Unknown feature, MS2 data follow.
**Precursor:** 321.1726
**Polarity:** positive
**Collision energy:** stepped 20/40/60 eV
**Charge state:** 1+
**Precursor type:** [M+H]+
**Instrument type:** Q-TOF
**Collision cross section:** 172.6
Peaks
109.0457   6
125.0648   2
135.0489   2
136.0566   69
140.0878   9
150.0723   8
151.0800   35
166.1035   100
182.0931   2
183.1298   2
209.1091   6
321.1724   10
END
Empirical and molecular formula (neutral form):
C16H21FN4O2
Inferred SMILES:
Cc1cc(CNC(=O)NC(C)c2cc(F)ccc2N(C)C)on1
